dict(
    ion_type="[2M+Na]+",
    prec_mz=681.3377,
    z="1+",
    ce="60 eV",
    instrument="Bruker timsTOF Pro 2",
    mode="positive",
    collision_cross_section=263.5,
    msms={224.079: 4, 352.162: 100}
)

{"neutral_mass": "329.1739", "formula": "C18H23N3O3", "smiles": "OCCC1(NC(=O)c2nc(C3CC3)n3ccccc23)CCOCC1"}
